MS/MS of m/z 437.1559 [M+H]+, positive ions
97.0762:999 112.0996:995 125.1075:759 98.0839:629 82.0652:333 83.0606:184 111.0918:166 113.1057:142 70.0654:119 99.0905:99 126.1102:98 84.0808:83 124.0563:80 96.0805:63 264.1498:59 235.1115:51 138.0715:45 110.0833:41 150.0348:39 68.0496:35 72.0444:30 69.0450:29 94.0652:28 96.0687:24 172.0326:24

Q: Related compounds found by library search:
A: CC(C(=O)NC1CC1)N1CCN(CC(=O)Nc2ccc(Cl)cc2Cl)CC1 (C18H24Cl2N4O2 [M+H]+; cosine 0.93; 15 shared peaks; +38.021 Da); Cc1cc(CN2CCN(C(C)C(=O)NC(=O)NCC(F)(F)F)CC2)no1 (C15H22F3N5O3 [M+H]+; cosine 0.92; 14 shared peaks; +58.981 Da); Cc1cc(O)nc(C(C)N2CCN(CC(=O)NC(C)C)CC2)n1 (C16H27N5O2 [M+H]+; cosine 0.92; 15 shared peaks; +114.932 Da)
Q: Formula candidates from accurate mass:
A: C13H24N8O7S (-0.6 ppm), C21H23ClF2N4O2 (+2.0 ppm), C14H33N2O7PS2 (+4.5 ppm); 229 CHNOPSFCl formulas within 10 ppm
Q: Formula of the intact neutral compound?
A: C21H23ClF2N4O2
Q: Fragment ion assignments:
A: 125.1075 C7H13N2+; 112.0996 C6H12N2+; 98.0839 C5H10N2+; 97.0762 C5H9N2+; 82.0652 C5H8N+
Q: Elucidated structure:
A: N1(CC(=O)Nc2cccc(F)c2)CCN(C(C)C(=O)Nc2ccc(F)cc2Cl)CC1
Q: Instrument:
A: Bruker timsTOF Pro 2
Q: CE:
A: 60 eV
Q: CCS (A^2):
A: 207.5
